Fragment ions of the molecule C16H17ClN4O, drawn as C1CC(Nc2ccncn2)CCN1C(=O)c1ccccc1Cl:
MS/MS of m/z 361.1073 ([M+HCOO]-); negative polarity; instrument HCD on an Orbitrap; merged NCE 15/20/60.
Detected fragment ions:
(44.998,100), (94.040,16), (120.056,4)
(315.102,65)
